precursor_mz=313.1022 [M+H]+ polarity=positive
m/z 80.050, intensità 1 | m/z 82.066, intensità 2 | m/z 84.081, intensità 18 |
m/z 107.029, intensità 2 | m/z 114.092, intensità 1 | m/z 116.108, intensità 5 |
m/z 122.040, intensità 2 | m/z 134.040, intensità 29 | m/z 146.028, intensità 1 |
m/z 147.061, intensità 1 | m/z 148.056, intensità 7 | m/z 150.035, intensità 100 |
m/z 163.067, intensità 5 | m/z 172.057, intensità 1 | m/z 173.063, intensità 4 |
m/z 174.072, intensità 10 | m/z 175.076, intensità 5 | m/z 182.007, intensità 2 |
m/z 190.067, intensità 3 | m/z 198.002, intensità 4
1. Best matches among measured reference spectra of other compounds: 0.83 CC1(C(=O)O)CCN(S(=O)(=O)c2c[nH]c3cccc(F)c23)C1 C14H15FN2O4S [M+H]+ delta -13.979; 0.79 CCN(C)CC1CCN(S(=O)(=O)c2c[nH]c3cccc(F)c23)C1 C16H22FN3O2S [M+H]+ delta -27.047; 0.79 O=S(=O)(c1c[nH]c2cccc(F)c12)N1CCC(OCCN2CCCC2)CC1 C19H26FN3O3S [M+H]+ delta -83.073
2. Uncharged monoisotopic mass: 312.0944
3. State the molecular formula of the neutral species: C14H17FN2O3S
4. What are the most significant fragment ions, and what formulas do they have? 198.002 C8H5FNO2S+; 134.040 C8H5FN+; 116.108 C6H14NO+; 84.081 C5H10N+
5. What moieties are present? methoxy; sulfonamide; benzene ring; indole; aryl fluoride
6. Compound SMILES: C=CCN(CCOC)S(=O)(=O)c1c[nH]c2cccc(F)c12
7. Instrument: Bruker timsTOF Pro 2
8. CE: 40 eV
9. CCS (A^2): 160.7
